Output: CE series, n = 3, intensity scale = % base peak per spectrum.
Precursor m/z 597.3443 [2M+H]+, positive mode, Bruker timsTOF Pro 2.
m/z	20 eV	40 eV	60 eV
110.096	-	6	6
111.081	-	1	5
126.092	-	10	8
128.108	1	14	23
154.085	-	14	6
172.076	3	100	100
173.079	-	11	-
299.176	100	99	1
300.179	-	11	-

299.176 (C18H23N2O2+) is most intense at low collision energy but is overtaken by 172.076 (C11H10NO+) at high collision energy.
fragments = 299.176 C18H23N2O2+; 172.076 C11H10NO+; 154.085 C8H12NO2+; 128.108 C7H14NO+
formula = C18H22N2O2
smiles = Cc1ccc2[nH]c(C(=O)N3CCCC4OCCC43)cc2c1C
name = 2-[(3aR,7aR)-octahydrofuro[3,2-b]pyridine-4-carbonyl]-4,5-dimethyl-1H-indole
